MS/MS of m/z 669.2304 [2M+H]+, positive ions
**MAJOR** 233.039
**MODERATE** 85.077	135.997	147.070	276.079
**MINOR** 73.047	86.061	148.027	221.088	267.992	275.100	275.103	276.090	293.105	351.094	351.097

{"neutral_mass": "334.1100", "formula": "C15H18N4O3S", "smiles": "O=C(C)NCCNC(=O)c1ccc(SCc2nc(C)no2)cc1", "instrument": "Bruker timsTOF Pro 2", "collision_energy": "60 eV"}
